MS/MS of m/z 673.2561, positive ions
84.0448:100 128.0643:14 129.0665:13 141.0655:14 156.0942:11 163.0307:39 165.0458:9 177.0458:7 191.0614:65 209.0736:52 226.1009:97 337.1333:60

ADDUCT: [2M+H]+
FORMULA: C17H21ClN2O3
FRAGMENTS: 226.1009 C12H17ClNO+; 209.0736 C12H14ClO+; 163.0307 C10H8Cl+; 156.0942 C12H12+; 141.0655 C6H9N2O2+; 129.0665 C5H9N2O2+; 128.0643 C10H8+; 84.0448 C4H6NO+
SMILES: c1(Cl)cccc(C2(CNC(=O)C3CCC(=O)N3)CCOCC2)c1
NAME: N-{[4-(3-chlorophenyl)oxan-4-yl]methyl}-5-oxopyrrolidine-2-carboxamide
INSTRUMENT: Bruker timsTOF Pro 2
COLLISION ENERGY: 60 eV
CCS: 250.8
